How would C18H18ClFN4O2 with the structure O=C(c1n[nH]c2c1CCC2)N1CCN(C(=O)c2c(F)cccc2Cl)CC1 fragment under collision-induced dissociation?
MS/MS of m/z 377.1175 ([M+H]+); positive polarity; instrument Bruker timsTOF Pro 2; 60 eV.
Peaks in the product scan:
77.040 ... 9
128.991 ... 5 (C6H3ClF+)
135.056 ... 100
156.986 ... 19 (C7H3ClFO+)
